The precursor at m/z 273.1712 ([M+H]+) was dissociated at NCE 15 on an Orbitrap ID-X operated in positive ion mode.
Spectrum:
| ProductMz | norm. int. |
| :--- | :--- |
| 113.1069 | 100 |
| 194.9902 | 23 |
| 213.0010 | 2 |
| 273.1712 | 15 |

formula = C15H20N4O
smiles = CC1CN(Cc2nc(Cc3ccccc3)no2)CCN1
